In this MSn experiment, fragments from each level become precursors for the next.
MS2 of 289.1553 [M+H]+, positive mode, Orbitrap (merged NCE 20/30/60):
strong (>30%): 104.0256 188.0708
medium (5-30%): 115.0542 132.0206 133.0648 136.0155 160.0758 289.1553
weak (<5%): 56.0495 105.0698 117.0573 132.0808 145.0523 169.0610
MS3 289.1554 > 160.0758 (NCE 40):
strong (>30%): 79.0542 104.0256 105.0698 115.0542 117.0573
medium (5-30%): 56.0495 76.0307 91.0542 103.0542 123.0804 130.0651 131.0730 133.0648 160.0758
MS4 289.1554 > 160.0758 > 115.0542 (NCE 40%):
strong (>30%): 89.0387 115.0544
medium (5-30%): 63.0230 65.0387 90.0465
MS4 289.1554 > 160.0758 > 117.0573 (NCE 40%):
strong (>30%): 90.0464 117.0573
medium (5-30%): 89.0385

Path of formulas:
C16H21N2O3+ -(C6H11NO2)-> C10H10NO+ -(CH3NO)-> C9H7+
C16H21N2O3+ -(C6H11NO2)-> C10H10NO+ -(C2H3O)-> C8H7N+
{"formula": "C16H20N2O3", "smiles": "COC1CCN(C(=O)c2ccc(C(=O)NC3CC3)cc2)C1"}
